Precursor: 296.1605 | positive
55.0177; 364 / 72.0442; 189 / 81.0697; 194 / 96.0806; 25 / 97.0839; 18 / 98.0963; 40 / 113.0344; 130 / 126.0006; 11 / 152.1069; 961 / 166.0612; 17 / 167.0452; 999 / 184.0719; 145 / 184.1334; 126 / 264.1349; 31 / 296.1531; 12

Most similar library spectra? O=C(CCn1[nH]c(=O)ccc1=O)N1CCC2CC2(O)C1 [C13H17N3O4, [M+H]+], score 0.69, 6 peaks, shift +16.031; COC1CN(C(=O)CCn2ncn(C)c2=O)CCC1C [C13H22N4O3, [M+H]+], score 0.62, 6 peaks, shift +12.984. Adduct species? [M+H]+. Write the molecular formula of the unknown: C14H21N3O4. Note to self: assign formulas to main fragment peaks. 184.1334 C10H18NO2+; 184.0719 C7H10N3O3+; 167.0452 C7H7N2O3+; 152.1069 C9H14NO+; 113.0344 C4H5N2O2+; 81.0697 C6H9+; 72.0442 C3H6NO+; 55.0177 C3H3O+. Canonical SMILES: c1c[nH]c(=O)c(=O)n1CCC(=O)NC1CCCC(OC)C1. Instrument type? Orbitrap ID-X. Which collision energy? 30% (normalized).
